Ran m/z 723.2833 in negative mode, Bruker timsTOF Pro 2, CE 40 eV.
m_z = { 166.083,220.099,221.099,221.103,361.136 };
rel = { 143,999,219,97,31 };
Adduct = [2M-H]-
Formula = C19H20F2N2O3
